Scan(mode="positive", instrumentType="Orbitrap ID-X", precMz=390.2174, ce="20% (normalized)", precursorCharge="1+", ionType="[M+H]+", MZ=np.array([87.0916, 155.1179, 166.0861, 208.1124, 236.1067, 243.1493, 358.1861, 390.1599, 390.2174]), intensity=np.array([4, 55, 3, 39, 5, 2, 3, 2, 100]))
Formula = C24H27N3O2
Groups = amide, aniline nitrogen, benzene ring, piperazine
Smiles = O=C(C1CC1)N1CCN(C(=O)C(c2ccccc2)N2CCc3ccccc32)CC1
